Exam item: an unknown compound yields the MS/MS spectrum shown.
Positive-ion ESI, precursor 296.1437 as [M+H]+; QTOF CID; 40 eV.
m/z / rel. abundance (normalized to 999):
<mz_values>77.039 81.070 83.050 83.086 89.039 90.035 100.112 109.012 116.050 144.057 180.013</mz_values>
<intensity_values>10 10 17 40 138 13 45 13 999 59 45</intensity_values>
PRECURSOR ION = C14H22N3O2S+
FORMULA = C14H21N3O2S
GROUPS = primary amine; nitrile; sulfonamide; benzene ring
NAME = N-(1-aminohexan-2-yl)-4-cyano-2-methylbenzene-1-sulfonamide
SMILES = CCCCC(CN)NS(=O)(=O)c1ccc(C#N)cc1C
